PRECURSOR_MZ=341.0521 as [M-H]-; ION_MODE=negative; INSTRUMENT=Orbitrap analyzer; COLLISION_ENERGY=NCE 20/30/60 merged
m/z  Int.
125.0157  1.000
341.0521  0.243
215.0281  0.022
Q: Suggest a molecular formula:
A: C18H15ClN2OS
Q: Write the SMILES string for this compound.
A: Cc1nc(-c2cccc(NC(=O)Cc3ccc(Cl)cc3)c2)cs1
Q: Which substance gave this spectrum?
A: 2-(4-chlorophenyl)-N-[3-(2-methyl-1,3-thiazol-4-yl)phenyl]acetamide
